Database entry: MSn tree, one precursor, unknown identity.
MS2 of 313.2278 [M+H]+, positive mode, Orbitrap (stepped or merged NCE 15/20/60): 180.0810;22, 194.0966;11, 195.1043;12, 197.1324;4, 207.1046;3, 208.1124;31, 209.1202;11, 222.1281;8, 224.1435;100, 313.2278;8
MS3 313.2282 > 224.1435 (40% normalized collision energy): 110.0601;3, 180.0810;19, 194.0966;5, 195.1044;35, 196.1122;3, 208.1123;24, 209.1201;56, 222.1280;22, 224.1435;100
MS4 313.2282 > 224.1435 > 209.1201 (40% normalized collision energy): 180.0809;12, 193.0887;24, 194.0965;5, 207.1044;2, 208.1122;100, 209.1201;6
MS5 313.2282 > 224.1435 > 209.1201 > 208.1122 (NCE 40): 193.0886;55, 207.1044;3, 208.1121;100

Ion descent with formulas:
C20H29N2O+ -(C4H11NO)-> C16H18N+ -(CH3)-> C15H15N+ -(H)-> C15H14N+
Which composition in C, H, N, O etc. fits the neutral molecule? C20H28N2O
Predicted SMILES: C(C)c1cccc(CC)c1C(OCCN(C)C)c1ccncc1
